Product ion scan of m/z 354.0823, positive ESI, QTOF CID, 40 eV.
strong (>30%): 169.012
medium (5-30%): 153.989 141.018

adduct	[M+H]+
candidate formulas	C17H12FN5OS (+1.0 ppm), C9H13F6N5OS (+1.5 ppm), C9H21Cl2N3O7 (-1.8 ppm), C9H16F5N5S2 (-4.8 ppm), C12H15N7O2S2 (+6.1 ppm); 107 CHNOPSFCl formulas within 10 ppm
formula	C17H12FN5OS
precursor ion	C17H13FN5OS+
smiles	CSc1cccc(F)c1C(=O)Nc1cnn(-c2ncccc2C#N)c1
name	N-[1-(3-cyanopyridin-2-yl)-1H-pyrazol-4-yl]-2-fluoro-6-(methylsulfanyl)benzamide
